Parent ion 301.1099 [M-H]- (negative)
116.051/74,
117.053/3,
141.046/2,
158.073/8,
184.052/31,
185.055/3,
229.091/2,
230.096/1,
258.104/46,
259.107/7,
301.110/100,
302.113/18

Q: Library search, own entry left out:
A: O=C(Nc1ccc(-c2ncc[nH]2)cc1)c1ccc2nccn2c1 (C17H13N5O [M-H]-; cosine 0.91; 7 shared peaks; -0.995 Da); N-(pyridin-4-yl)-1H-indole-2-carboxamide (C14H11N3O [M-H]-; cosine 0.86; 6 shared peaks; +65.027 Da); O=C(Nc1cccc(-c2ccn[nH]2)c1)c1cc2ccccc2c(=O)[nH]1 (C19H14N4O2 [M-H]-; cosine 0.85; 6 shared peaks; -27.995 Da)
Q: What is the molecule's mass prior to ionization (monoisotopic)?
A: 302.1168
Q: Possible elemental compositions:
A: C15H23FOS2 (-0.9 ppm), C18H14N4O (+1.4 ppm), C10H18N6O3S (+3.5 ppm), C13H20FN2O3P (-7.9 ppm), C14H20ClFN2O2 (-8.5 ppm); 41 CHNOPSFCl formulas within 10 ppm
Q: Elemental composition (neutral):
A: C18H14N4O
Q: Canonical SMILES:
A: O=C(Nc1cccc(-c2ccn[nH]2)c1)c1cc2ccccc2[nH]1
Q: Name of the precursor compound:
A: N-[3-(1H-pyrazol-5-yl)phenyl]-1H-indole-2-carboxamide
Q: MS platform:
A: Bruker timsTOF Pro 2
Q: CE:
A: 20/40/60 eV combined
Q: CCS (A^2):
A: 176.7
